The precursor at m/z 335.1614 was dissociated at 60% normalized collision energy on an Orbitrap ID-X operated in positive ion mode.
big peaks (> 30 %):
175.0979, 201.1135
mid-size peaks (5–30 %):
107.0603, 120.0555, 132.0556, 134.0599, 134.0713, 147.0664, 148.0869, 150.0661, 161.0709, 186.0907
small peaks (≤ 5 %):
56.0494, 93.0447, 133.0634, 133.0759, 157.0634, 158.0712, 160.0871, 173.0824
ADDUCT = [M+H]+
NEUTRAL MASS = 334.1542
PRECURSOR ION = C18H19N6O+
FRAGMENTS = 201.1135 C11H13N4+, 175.0979 C9H11N4+, 161.0709 C9H9N2O+
FORMULA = C18H18N6O
RDBE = 13
GROUPS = aniline nitrogen; benzene ring; piperazine; pyrazole
SMILES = Cc1cc2c(N3CCN(c4nc5ccccc5o4)CC3)nccn2n1
